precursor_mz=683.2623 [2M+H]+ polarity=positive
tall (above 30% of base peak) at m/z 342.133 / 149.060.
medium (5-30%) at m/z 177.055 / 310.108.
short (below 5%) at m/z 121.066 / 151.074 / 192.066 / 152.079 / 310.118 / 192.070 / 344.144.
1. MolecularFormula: C19H19NO5
2. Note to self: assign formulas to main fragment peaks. 342.133 C19H20NO5+; 310.108 C18H16NO4+; 177.055 C10H9O3+; 149.060 C9H9O2+
3. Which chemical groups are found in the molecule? ester; amide; methoxy; benzene ring
4. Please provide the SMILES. COC(=O)c1ccc(CNC(=O)c2ccc3c(c2)OCCCO3)cc1
5. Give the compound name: methyl 4-{[(3,4-dihydro-2H-1,5-benzodioxepin-7-yl)formamido]methyl}benzoate
6. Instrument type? Bruker timsTOF Pro 2
7. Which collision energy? 20/40/60 eV combined
8. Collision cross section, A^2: 261.8
